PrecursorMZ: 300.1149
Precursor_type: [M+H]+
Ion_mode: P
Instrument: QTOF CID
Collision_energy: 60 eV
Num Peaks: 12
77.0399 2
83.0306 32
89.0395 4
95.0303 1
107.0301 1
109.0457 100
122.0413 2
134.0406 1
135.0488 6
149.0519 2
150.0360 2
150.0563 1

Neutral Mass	299.1070
Precursor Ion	C16H15FN3O2+
Fragments	109.0457 C7H6F+
Diagnostic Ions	109.0457 = fluorobenzyl
Formula	C16H14FN3O2
Rdbe	11
Groups	benzene ring, aryl fluoride
Smiles	C1CCc2onc(-c3nc(Cc4ccccc4F)no3)c2C1
